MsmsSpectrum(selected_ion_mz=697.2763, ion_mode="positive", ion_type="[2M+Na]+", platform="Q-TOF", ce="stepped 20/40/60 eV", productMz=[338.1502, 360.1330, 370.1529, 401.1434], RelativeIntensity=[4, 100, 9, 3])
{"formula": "C19H19N3O3", "fragments": "360.1330 C19H19N3NaO3+", "groups": "methoxy, urea, benzene ring", "smiles": "COc1ccccc1CNC(=O)NCc1cc(-c2ccccc2)on1"}
